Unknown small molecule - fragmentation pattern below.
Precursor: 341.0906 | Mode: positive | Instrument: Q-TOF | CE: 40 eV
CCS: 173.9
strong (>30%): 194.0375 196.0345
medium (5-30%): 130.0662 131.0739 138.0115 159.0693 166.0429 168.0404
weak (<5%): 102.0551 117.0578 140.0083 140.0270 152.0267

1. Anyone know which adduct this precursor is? [M+H]+
2. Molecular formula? C15H17ClN2O5
3. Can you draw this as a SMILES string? COC(C)(C(=O)O)C(=O)NC1CC(=O)N(c2ccccc2Cl)C1
